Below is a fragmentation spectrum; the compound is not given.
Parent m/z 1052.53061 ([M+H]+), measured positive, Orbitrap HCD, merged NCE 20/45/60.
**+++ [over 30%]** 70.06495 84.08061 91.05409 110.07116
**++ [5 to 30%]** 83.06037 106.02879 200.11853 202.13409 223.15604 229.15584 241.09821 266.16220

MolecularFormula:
C52H69N13O11
Annotation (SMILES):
CCC(C)C(NC(=O)C1CCCN1C(=O)C(Cc1cnc[nH]1)NC(=O)C(CCCCNC(=O)C(CCCN=C(N)N)NC(=O)OCc1ccccc1)NC(=O)C(Cc1ccc(O)cc1)NC(=O)c1cccnc1)C(=O)O
